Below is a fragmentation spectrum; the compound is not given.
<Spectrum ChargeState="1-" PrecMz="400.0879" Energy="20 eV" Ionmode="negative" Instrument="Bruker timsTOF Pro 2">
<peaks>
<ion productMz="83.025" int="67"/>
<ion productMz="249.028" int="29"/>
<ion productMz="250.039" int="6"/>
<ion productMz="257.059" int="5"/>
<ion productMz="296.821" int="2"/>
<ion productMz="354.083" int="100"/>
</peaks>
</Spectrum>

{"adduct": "[M+HCOO]-", "precursor_ion": "C17H17ClF2N3O4-", "formula": "C16H16ClF2N3O2", "rdbe": "9", "groups": "amide, benzene ring, aryl chloride", "smiles": "Cc1nc(C(NC(=O)C2CCC(F)(F)C2)c2ccc(Cl)cc2)no1"}
